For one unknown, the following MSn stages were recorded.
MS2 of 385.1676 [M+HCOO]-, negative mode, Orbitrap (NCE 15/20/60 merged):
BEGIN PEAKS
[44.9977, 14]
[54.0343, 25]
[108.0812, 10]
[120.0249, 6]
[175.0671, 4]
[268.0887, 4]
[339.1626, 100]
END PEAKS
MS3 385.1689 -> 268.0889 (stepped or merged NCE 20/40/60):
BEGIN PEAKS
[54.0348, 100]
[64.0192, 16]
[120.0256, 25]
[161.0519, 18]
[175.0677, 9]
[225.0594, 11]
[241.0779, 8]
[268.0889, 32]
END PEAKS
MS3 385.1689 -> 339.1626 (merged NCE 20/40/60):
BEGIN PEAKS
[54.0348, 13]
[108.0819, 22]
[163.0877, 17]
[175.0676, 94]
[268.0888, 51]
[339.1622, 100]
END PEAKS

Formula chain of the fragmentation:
C20H22FN4O3- -(C5H11NO2)-> C15H11FN3O-
C20H22FN4O3- -(CH2O2)-> C19H20FN4O-
FORMULA	C19H21FN4O
SMILES	Cn1nc(-c2ccc(F)cc2)cc1C(=O)NCC#CCN1CCCC1
